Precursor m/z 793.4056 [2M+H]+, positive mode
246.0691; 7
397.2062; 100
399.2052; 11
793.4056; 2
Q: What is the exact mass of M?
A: 396.1984
Q: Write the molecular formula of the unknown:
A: C22H28N4OS
Q: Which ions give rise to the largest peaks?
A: 397.2062 C22H29N4OS+; 246.0691 C12H12N3OS+
Q: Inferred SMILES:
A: Cc1cc2c(N3CCCC3C(=O)N3CC4C5CCC(C5)C4(C)C3)ncnc2s1
Q: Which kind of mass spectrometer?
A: Bruker timsTOF Pro 2
Q: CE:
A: 20 eV
Q: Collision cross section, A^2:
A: 275.8
